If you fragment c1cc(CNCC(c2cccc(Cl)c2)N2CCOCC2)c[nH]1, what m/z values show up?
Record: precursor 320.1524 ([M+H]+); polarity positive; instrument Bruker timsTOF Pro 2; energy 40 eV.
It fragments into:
80.051, int 100.0 [C5H6N+] / 88.077, int 39.3 [C4H10NO+] / 100.077, int 3.2 [C5H10NO+] / 118.066, int 12.3 [C8H8N+] / 119.074, int 19.1 [C8H9N+] / 139.032, int 4.7 [C8H8Cl+] / 154.043, int 61.2 [C8H9ClN+] / 168.081, int 6.1 [C12H10N+] / 169.089, int 8.3 [C12H11N+] / 180.058, int 2.7 [C10H11ClN+] / 204.058, int 32.1 [C12H11ClN+] / 224.084, int 79.4 [C12H15ClNO+]
